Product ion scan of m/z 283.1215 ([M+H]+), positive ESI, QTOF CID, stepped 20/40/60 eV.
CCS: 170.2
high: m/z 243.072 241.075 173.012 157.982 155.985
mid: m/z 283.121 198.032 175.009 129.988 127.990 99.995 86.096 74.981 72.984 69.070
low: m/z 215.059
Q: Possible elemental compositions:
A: C9H16F2N4O4 (+0.9 ppm), C14H19ClN2O2 (+2.5 ppm), C13H19N2O3P (+3.2 ppm), C12H15F5N2 (-4.7 ppm), C7H15F5N4O2 (+9.6 ppm); 28 CHNOPSFCl formulas within 10 ppm
Q: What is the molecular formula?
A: C14H19ClN2O2
Q: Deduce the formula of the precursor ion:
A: C14H20ClN2O2+
Q: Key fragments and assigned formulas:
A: 241.075 C11H14ClN2O2+, 198.032 C9H9ClNO2+, 173.012 C6H6ClN2O2+, 155.985 C6H3ClNO2+, 127.990 C5H3ClNO+, 99.995 C4H3ClN+, 86.096 C5H12N+, 69.070 C5H9+
Q: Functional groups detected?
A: amide; pyridine; aryl chloride
Q: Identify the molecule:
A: 5-chloro-N-(1-cyclopropylethyl)-6-(propan-2-yloxy)pyridine-3-carboxamide
Q: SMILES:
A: CC(C)Oc1ncc(C(=O)NC(C)C2CC2)cc1Cl
